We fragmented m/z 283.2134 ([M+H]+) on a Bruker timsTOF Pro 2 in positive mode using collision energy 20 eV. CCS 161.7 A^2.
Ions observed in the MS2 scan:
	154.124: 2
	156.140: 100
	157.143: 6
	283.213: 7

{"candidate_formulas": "C14H26N4O2 (+1.9 ppm), C11H27FN4O3 (-2.1 ppm), C9H27ClN8 (+5.0 ppm)", "formula": "C14H26N4O2", "precursor_ion": "C14H27N4O2+", "smiles": "Cc1nc(CN(C)CC2CCN(CC(C)O)CC2)no1"}
